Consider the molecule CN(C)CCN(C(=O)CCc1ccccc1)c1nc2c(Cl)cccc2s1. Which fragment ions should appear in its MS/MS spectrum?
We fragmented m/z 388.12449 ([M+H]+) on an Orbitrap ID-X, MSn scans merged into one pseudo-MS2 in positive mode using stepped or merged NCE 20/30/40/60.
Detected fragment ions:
large (above 30% of base peak) | 72.08062, 211.00913, 256.06693, 343.06633, 388.12444
medium (5-30%) | 91.05408, 105.06973, 142.97158, 148.02143, 169.98253, 183.99819
small (below 5%) | 108.00272
